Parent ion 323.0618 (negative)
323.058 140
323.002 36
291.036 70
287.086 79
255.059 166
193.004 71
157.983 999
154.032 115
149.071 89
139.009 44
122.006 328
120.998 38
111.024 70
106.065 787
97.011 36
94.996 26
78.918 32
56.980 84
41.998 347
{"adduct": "[M-H]-", "formula": "C15H17ClN2O2S", "smiles": "COC(CNC(=O)Nc1ccccc1C)c1ccc(Cl)s1", "instrument": "Orbitrap ID-X", "collision_energy": "NCE 15/20/60 merged"}
